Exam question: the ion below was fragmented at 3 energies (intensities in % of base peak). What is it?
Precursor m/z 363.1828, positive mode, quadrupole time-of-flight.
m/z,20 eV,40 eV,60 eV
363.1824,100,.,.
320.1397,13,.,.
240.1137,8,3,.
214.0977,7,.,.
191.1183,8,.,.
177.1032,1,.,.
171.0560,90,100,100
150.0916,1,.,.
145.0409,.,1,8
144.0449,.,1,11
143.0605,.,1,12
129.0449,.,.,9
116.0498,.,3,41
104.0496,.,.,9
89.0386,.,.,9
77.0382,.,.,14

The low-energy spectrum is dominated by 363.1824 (C21H23N4O2+), the high-energy spectrum by 171.0560 (C10H7N2O+).
Adduct: [M+H]+
Fragments: 320.1397 C19H18N3O2+; 171.0560 C10H7N2O+; 144.0449 C9H6NO+; 143.0605 C9H7N2+; 116.0498 C8H6N+; 77.0382 C6H5+
Formula: C21H22N4O2
Smiles: c1ccc(OC)c(N2CCN(C(=O)c3cnn(-c4ccccc4)c3)CC2)c1
